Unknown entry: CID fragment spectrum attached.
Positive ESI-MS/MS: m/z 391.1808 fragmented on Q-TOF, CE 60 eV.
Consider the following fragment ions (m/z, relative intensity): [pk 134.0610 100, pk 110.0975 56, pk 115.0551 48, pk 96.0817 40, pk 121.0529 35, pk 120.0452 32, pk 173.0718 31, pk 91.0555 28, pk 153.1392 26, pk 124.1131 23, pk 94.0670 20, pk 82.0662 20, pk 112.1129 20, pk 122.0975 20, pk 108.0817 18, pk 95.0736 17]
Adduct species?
[M+H]+
Neutral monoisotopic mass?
390.1726
Elemental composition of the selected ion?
C19H27N4O3S+
Peak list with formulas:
173.0718 C10H9N2O+, 153.1392 C9H17N2+, 110.0975 C7H12N+, 96.0817 C6H10N+, 91.0555 C7H7+
Give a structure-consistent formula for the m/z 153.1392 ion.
C9H17N2+
Neutral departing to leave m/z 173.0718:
C9H18N2O2S
Provide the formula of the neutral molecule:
C19H26N4O3S
Calculate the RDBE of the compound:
9
Which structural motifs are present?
methoxy; tertiary amine; sulfonamide; benzene ring; piperidine; pyrrolidine; pyrazole
Structural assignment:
N1(S(=O)(=O)c2cnn(-c3ccccc3OC)c2)CCC2(CCCN(C)C2)C1
What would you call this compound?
2-{[1-(2-methoxyphenyl)-1H-pyrazol-4-yl]sulfonyl}-7-methyl-2,7-diazaspiro[4.5]decane
